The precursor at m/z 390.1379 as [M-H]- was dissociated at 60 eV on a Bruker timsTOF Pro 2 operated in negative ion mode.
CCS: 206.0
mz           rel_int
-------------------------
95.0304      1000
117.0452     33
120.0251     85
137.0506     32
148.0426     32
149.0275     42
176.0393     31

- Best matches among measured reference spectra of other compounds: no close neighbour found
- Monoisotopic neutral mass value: 391.1445
- What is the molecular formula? C21H18FN5O2
- Substructure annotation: amide, benzene ring, pyrazole, aryl fluoride
- Identity: 1-(4-fluorophenyl)-4-hydroxy-N-[2-(1-phenyl-1H-pyrazol-3-yl)ethyl]-1H-pyrazole-3-carboxamide
- Structure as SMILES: O=C(NCCc1ccn(-c2ccccc2)n1)c1nn(-c2ccc(F)cc2)cc1O
